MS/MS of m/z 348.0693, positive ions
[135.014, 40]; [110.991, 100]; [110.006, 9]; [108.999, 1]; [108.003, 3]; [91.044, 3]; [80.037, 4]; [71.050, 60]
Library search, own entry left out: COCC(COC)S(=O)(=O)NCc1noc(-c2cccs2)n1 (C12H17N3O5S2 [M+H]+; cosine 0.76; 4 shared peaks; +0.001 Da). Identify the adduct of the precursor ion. [M+H]+. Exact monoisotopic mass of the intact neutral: 347.0610. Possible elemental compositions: C12H17N3O5S2 (+3.1 ppm), C10H19FNO7PS (+4.7 ppm), C13H10FN7O2S (+5.6 ppm); 101 CHNOPSFCl formulas within 10 ppm. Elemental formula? C12H17N3O5S2. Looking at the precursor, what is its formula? C12H18N3O5S2+. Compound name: 2,3-dimethoxy-N-{[5-(thiophen-2-yl)-1,2,4-oxadiazol-3-yl]methyl}propane-1-sulfonamide. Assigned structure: COCC(CS(=O)(=O)NCc1noc(-c2cccs2)n1)OC. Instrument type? Bruker timsTOF Pro 2. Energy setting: 60 eV. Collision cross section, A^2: 175.2.
